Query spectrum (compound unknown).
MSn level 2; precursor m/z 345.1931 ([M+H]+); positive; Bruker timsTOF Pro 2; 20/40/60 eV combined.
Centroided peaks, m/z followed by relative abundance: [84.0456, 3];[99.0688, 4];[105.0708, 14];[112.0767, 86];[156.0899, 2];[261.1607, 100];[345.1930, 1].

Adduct [M+H]+ -> M = 345.1931 - 1.0073 = 344.1858 Da
Note: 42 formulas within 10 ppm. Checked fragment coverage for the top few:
C11H24N10OS +0.9 ppm, 100%
C18H24N4O3 +2.9 ppm, 100%
C13H25ClN8O +5.3 ppm, 100%
C12H25N8O2P +5.9 ppm, 100%
C11H21FN10O2 +7.3 ppm, 100%
Fragment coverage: C18H24N4O3 equals C11H24N10OS. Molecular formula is C18H24N4O3 (+2.9 ppm, RDBE 9).
Product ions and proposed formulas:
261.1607 C15H21N2O2+, loss of C3H4N2O
112.0767 C6H10NO+, loss of C12H15N3O2
105.0708 C8H9+, loss of C10H16N4O3
84.0456 C4H6NO+, loss of C14H19N3O2
Interpreted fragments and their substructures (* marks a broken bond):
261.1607 *C1C(C)OCCN1CC(=O)NCc1ccc(C)cc1
112.0767 *CN1CCOC(C)C1*
105.0708 *Cc1ccc(C)cc1
Best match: 2-[(2R,3S)-2-methyl-3-(3-methyl-1,2,4-oxadiazol-5-yl)morpholin-4-yl]-N-[(4-methylphenyl)methyl]acetamide (C18H24N4O3), SMILES Cc1ccc(CNC(=O)CN2CCOC(C)C2c2nc(C)no2)cc1
